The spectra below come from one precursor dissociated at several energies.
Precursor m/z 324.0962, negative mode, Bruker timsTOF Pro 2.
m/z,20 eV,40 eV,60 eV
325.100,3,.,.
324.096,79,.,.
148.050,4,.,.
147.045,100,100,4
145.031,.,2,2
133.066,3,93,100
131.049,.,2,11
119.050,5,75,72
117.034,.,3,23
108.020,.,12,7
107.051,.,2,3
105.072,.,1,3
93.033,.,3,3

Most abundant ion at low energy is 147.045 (C9H7O2-); at high energy it is 133.066 (C9H9O-).
1. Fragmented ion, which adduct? [M-H]-
2. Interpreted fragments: 147.045 C9H7O2-, 133.066 C9H9O-, 131.049 C9H7O-, 119.050 C8H7O-, 117.034 C8H5O-, 108.020 C4H2N3O-
3. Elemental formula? C15H14F3N3O2
4. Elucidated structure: O=C(Nc1cnn(CC(F)(F)F)c1)C1COc2ccccc2C1
